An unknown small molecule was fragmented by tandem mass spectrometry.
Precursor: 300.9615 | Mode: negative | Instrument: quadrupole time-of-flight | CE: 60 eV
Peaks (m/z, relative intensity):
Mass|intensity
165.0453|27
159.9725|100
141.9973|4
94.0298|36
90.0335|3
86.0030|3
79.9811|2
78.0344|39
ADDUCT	[M-H]-
FORMULA	C11H8Cl2N2O2S
SMILES	O=S(=O)(Nc1cccc(Cl)c1Cl)c1cccnc1
NAME	N-(2,3-dichlorophenyl)pyridine-3-sulfonamide
